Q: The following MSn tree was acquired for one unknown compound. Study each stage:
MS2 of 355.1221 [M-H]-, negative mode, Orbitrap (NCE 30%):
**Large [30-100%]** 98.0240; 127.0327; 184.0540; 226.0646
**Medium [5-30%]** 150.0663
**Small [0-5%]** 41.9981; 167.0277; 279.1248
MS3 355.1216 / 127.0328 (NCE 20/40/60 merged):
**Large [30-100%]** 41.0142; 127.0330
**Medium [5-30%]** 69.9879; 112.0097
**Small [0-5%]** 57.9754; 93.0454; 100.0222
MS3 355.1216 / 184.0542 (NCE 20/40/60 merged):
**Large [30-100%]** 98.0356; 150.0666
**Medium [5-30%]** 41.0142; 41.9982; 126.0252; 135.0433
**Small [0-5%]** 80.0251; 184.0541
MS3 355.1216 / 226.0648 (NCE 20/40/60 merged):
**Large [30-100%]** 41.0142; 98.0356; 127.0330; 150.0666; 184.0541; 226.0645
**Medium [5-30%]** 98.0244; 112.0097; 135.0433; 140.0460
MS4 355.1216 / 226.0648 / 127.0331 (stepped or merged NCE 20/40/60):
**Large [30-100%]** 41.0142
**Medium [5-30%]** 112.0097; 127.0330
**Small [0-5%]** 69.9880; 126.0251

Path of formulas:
C18H19N4O2S-, minus C13H12N2O2 gives C5H7N2S-
C18H19N4O2S-, minus C11H9NO gives C7H10N3OS-
C18H19N4O2S-, minus C9H7N gives C9H12N3O2S-, minus C4H5NO2 gives C5H7N2S-
- Formula: C18H20N4O2S
- Annotation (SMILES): CC(=O)NC(Cc1c[nH]c2ccccc12)C(=O)Nc1nc(C)c(C)s1
